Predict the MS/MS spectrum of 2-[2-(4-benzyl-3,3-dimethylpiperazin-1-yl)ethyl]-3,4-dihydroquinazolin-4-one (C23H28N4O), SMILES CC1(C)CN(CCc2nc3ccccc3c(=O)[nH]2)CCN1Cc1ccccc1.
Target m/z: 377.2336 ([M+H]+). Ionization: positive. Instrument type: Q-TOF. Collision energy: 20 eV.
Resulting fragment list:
205.171 (6) "C13H21N2+"
217.171 (100) "C14H21N2+"
377.234 (4) "C23H29N4O+"
